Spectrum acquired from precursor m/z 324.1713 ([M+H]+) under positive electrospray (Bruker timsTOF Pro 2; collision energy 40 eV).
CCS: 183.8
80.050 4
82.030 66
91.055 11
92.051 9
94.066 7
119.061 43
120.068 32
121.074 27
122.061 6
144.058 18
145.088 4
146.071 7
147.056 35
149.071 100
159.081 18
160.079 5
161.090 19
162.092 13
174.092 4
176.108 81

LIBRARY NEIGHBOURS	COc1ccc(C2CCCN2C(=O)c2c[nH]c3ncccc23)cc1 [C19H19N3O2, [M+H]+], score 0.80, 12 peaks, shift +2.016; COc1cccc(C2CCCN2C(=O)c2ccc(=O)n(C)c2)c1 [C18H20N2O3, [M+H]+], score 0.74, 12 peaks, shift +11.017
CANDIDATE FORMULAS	C19H21N3O2 (+2.0 ppm), C13H23F2N3O4 (-5.1 ppm), C14H21F4N3O (+6.0 ppm), C12H26FN5S2 (+8.2 ppm), C14H19F2N7 (-9.2 ppm); 28 CHNOPSFCl formulas within 10 ppm
FORMULA	C19H21N3O2
FRAGMENTS	176.108 C11H14NO+; 159.081 C11H11O+; 149.071 C8H9N2O+; 147.056 C8H7N2O+; 144.058 C8H6N3+; 120.068 C7H8N2+; 119.061 C7H7N2+; 82.030 C4H4NO+
SMILES	C1CN(C(=O)c2cnc(C3CC3)nc2)CC1c1ccccc1OC
NAME	2-cyclopropyl-5-[3-(2-methoxyphenyl)pyrrolidine-1-carbonyl]pyrimidine
